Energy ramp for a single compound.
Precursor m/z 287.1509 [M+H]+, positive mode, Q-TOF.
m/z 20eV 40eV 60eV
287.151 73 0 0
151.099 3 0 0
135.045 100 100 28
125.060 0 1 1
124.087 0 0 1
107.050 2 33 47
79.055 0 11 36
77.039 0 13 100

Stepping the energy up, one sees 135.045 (C8H7O2+) lose its lead to 77.039 (C6H5+).
{"fragments": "135.045 C8H7O2+; 107.050 C7H7O+; 79.055 C6H7+; 77.039 C6H5+", "formula": "C15H18N4O2", "name": "2-methyl-5-[3-(5-methyl-1H-1,2,4-triazol-3-yl)pyrrolidine-1-carbonyl]phenol", "smiles": "Cc1nc(C2CCN(C(=O)c3ccc(C)c(O)c3)C2)n[nH]1"}
